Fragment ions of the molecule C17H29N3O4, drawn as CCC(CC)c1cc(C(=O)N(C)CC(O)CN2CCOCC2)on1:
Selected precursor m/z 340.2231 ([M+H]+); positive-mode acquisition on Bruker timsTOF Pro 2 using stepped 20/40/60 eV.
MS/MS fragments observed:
BIG PEAKS [30-100%] at m/z 126.0919, 340.2238.
MID-SIZE PEAKS [5-30%] at m/z 68.0132, 98.0966, 100.0760, 138.0918, 139.0509, 144.1025, 166.0869, 183.0772, 253.1555, 322.2127.
SMALL PEAKS [0-5%] at m/z 70.0653, 88.0759, 96.0812, 114.0915, 116.0709, 128.1073, 270.1465.
Ion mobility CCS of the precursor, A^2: 187.4
